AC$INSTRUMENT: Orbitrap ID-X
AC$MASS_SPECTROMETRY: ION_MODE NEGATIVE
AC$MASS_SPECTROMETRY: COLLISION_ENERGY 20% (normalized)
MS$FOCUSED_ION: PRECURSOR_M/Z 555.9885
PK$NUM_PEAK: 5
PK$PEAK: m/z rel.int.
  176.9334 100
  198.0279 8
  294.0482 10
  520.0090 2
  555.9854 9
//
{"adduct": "[M+Cl]-", "candidate_formulas": "C20H16Cl2F3N3O4S (+0.1 ppm), C17H10ClF5N7O3P (-0.1 ppm), C13H24Cl2F2N3O6PS2 (+0.3 ppm), C18H15ClF3N5O4S2 (-2.9 ppm); 289 CHNOPSFCl formulas within 5 ppm", "formula": "C20H16Cl2F3N3O4S", "class": "Triazoles", "smiles": "OCC1OC(Sc2ccc(Cl)c(Cl)c2)C(O)C(n2cc(-c3cc(F)c(F)c(F)c3)nn2)C1O"}
